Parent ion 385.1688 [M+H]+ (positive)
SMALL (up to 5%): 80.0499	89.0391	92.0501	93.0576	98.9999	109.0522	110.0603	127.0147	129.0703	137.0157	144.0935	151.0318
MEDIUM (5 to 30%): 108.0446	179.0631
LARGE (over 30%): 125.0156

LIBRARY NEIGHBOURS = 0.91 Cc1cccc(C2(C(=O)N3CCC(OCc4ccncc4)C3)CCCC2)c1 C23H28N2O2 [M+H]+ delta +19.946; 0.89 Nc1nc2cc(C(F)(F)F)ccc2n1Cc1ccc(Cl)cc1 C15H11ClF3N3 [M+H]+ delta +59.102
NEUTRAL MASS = 384.1605
FORMULA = C22H25ClN2O2
SMILES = O=C(N1CCC(OCc2ccncc2)C1)C1(c2cccc(Cl)c2)CCCC1
INSTRUMENT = Bruker timsTOF Pro 2
COLLISION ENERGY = 60 eV
CCS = 188.4
